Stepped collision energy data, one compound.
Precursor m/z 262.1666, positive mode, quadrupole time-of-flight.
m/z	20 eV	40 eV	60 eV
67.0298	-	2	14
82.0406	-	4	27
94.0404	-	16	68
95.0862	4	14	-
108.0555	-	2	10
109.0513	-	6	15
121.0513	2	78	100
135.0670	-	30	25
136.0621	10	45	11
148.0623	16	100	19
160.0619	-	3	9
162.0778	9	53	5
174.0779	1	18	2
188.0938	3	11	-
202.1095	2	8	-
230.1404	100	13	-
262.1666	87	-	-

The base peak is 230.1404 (C12H16N5+) when the collision energy is low and 121.0513 (C5H5N4+) when it is high.
Precursor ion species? [M+H]+
Molecular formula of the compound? C13H19N5O
Which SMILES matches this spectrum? C1CCC(COC)CCN1c1nccn2cnnc12
Compound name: 4-(methoxymethyl)-1-{[1,2,4]triazolo[4,3-a]pyrazin-8-yl}azepane
